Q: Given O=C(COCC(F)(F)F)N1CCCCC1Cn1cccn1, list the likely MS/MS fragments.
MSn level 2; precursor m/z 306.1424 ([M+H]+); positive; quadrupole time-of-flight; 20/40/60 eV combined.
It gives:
Tall at m/z 238.106 [C10H15F3NO2+].
Medium at m/z 98.098 [C6H12N+]	113.022 [C3H4F3O+].
Short at m/z 210.111 [C9H15F3NO+]	306.144 [C13H19F3N3O2+].
Ion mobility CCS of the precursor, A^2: 161.3
